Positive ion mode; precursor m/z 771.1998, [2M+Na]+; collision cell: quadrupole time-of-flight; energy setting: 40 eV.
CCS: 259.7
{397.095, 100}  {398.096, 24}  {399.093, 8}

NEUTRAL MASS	374.1049
FORMULA	C17H18N4O4S
